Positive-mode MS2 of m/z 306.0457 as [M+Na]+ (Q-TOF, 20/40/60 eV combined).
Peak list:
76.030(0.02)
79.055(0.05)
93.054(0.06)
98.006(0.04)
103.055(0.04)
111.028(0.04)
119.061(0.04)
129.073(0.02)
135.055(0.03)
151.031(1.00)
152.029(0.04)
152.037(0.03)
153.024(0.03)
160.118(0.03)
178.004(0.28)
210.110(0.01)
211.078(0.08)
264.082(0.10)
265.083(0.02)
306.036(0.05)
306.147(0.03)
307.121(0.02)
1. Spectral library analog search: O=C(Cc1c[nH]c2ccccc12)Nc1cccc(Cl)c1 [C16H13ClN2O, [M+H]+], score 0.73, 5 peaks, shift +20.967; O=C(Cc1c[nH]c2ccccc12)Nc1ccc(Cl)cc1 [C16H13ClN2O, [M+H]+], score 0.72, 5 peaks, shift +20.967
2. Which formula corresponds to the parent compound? C10H13N5OS2
3. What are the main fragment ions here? 178.004 C5H5N3NaOS+; 151.031 C5H8N2NaS+; 98.006 C4H4NS+
4. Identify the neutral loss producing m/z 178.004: C5H8N2S
5. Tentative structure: c1nc(CN(C)C(=O)Nc2nnc(CC)s2)cs1
